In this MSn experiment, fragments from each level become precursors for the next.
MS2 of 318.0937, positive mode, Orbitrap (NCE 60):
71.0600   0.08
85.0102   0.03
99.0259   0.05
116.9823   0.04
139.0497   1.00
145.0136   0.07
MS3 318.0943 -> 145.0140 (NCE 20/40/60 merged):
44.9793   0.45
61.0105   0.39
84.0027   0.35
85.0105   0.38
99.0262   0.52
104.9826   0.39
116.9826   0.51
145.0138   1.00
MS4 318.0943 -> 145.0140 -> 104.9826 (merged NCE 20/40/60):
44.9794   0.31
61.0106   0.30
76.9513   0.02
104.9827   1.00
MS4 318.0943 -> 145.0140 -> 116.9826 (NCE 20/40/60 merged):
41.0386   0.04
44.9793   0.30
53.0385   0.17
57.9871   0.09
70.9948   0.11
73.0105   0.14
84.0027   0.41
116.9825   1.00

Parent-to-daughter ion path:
C12H20N3O3S2+ -(C6H11N3O3)-> C6H9S2+ -(C3H4)-> C3H5S2+
C12H20N3O3S2+ -(C6H11N3O3)-> C6H9S2+ -(C2H4)-> C4H5S2+
ADDUCT	[M+H]+
FORMULA	C12H19N3O3S2
SMILES	COc1nn(C)cc1C(=O)NCC1(O)CSCCSC1
